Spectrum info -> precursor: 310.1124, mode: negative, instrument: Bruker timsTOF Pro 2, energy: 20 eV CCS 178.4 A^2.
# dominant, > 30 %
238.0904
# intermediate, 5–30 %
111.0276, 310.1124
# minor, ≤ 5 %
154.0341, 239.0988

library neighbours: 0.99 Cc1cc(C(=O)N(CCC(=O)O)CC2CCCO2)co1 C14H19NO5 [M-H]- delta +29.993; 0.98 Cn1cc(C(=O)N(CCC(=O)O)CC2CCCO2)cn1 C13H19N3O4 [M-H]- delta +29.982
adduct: [M-H]-
formula: C15H21NO4S
precursor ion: C15H20NO4S-
fragments: 238.0904 C12H16NO2S-; 111.0276 C6H7S-
smiles: C1(CN(CCC(=O)O)C(=O)c2cc(C)sc2C)CCCO1
